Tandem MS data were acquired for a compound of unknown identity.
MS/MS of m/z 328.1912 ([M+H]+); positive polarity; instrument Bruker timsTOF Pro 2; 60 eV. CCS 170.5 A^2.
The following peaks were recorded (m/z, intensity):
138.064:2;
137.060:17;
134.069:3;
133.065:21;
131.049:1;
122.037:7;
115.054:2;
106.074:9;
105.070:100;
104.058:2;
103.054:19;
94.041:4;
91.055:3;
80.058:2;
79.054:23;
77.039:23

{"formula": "C20H25NO3", "smiles": "COc1ccc(CCC(C)NC2CCOc3ccccc32)cc1O"}
